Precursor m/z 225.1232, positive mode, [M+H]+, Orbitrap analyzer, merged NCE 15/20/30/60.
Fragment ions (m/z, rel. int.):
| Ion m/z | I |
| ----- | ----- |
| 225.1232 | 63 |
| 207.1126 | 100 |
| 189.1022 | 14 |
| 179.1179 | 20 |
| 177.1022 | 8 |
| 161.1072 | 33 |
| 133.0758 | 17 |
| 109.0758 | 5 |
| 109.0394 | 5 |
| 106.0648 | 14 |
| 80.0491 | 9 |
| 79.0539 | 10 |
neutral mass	224.1161
precursor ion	C11H17N2O3+
fragments	207.1126 C11H15N2O2+; 189.1022 C11H13N2O+; 179.1179 C10H15N2O+; 161.1072 C10H13N2+; 133.0758 C8H9N2+
neutral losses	H2O (water) to 207.1126, H4O2 (two waters) to 189.1022, CH2O2 (formic acid (or H2O + CO)) to 179.1179
formula	C11H16N2O3
rdbe	5
groups	carboxylic acid, pyrazole
smiles	CCn1cc(C(=O)O)c(C2CCOCC2)n1
